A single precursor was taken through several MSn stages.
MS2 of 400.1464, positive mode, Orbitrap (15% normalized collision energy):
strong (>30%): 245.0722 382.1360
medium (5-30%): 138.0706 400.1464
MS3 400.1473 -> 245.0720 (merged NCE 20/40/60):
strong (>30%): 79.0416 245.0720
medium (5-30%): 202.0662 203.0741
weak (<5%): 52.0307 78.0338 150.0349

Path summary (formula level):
C21H20F2N3O3+ -(C8H10FNO)-> C13H10FN2O2+
{"adduct": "[M+H]+", "formula": "C21H19F2N3O3", "smiles": "O=C(NCc1ccc(Oc2cccnc2)c(F)c1)NCC(O)c1ccc(F)cc1"}
